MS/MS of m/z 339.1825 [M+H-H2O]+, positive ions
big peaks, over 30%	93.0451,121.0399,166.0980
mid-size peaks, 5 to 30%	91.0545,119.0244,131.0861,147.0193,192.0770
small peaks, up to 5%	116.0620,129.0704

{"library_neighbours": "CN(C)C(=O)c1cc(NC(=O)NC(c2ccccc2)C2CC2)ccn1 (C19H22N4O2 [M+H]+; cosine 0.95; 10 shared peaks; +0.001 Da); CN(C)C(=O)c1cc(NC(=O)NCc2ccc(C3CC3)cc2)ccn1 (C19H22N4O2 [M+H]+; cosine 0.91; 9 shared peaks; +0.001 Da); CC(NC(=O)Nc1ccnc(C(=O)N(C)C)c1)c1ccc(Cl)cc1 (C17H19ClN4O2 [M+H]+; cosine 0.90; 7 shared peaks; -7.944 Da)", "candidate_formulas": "C19H24N4O3 (+2.7 ppm), C17H26F2N4S (+3.3 ppm), C19H27ClF2N2 (+7.6 ppm); 48 CHNOPSFCl formulas within 10 ppm", "formula": "C19H24N4O3", "smiles": "CN1CCCC(CNC(=O)c2cccc3c2OCO3)C1c1ccnn1C", "name": "N-{[(2R,3S)-1-methyl-2-(1-methyl-1H-pyrazol-5-yl)piperidin-3-yl]methyl}-1,3-dioxaindane-4-carboxamide", "instrument": "Bruker timsTOF Pro 2", "collision_energy": "40 eV", "ccs": "185.8"}
